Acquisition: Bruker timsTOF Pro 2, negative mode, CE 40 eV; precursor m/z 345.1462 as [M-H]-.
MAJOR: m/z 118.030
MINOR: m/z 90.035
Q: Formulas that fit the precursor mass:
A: C18H22N2O5 (+1.7 ppm), C21H27ClS (+3.7 ppm), C18H25ClF2O2 (+6.8 ppm), C12H27ClN2O7 (+8.1 ppm), C22H22N2S (+9.0 ppm); 66 CHNOPSFCl formulas within 10 ppm
Q: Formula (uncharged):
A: C18H22N2O5
Q: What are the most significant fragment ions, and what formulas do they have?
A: 118.030 C7H4NO-
Q: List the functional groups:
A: carboxylic acid, amide, nitrile, benzene ring
Q: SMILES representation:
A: N(CCC(=O)O)(CC1CCCO1)C(=O)C(C)Oc1ccccc1C#N
